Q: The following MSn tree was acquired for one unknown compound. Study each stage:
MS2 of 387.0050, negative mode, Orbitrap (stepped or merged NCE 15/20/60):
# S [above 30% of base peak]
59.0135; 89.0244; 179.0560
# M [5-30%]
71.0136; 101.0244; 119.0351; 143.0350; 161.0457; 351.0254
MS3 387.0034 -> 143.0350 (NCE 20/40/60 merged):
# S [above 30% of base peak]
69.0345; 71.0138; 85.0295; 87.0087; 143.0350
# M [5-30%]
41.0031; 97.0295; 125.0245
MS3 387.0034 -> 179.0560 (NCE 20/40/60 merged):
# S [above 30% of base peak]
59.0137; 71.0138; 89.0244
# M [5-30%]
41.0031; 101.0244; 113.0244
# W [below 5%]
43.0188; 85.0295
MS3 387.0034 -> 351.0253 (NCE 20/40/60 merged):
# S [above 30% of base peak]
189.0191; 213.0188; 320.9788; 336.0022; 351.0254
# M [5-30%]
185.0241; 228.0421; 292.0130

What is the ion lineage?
C16H13Cl2O7- -(ClH)-> C16H12ClO7-
Ion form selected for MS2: [M+Cl]-
What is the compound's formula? C16H13ClO7
Which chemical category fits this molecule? Isocoumarins and derivatives
Anyone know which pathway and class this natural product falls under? Shikimates and Phenylpropanoids; Coumarins; Isocoumarins
Compound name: (1R)-2-chloro-1,7-dihydroxy-3,9-dimethoxy-1-methylbenzo[c]chromene-4,6-dione
Putative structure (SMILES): COC1=C(Cl)C(C)(O)c2c(oc(=O)c3c(O)cc(OC)cc23)C1=O
In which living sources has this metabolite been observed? Rhizopycnis vagum
